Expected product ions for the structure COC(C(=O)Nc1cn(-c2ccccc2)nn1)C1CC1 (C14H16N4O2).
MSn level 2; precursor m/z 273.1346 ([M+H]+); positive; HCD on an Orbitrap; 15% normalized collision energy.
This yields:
mz <- c(104.049, 184.063, 187.062, 213.113, 241.109, 273.135)
i <- c(11, 5, 21, 8, 100, 26)
